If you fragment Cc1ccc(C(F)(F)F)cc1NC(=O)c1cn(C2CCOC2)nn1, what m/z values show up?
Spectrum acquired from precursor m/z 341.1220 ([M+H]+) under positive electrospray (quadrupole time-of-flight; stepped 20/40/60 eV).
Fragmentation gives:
#m/z,Abundance
71.0492,454
94.0655,63
98.0602,183
148.0560,45
155.0606,94
159.0423,45
166.0612,999
176.0667,64
178.0467,47
196.0573,145
198.0530,139
200.0622,76
203.0622,105
205.0575,107
215.0792,123
216.0647,334
223.0683,320
243.0747,84
313.1160,222
341.1223,501
CCS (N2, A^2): 168.2
